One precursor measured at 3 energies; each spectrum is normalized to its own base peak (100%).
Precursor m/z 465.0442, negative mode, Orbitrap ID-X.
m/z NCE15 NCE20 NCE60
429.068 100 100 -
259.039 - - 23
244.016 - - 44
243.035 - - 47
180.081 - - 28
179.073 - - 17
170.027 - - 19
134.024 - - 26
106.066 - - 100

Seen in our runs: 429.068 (C21H18ClN2O4S-) tops the low-energy scan, 106.066 (C7H8N-) tops the high-energy scan.
ADDUCT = [M+Cl]-
FRAGMENTS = 429.068 C21H18ClN2O4S-; 180.081 C13H10N-; 170.027 C7H8NO2S-; 134.024 C7H4NO2-; 106.066 C7H8N-
FORMULA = C21H19ClN2O4S
SMILES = COc1ccc(NC(=O)c2ccc(Cl)c(S(=O)(=O)Nc3cccc(C)c3)c2)cc1
